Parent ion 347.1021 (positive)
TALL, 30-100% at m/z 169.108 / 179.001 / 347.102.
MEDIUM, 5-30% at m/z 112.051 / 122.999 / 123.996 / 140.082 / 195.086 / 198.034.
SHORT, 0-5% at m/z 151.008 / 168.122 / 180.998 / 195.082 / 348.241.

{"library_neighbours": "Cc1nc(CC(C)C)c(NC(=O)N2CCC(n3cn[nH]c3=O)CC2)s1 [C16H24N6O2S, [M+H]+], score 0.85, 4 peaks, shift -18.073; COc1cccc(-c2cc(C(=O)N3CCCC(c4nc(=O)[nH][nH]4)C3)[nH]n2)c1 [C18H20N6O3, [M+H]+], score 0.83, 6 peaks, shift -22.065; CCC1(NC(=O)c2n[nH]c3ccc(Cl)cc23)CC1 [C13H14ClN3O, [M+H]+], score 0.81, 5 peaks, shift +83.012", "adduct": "[M+H]+", "formula": "C15H15ClN6O2", "fragments": "195.086 C8H11N4O2+, 179.001 C8H4ClN2O+, 169.108 C7H13N4O+, 140.082 C6H10N3O+, 112.051 C4H6N3O+", "smiles": "O=C(c1n[nH]c2ccc(Cl)cc12)N1CCCC(c2nc(=O)[nH][nH]2)C1", "instrument": "Bruker timsTOF Pro 2", "collision_energy": "stepped 20/40 eV", "ccs": "182.1"}
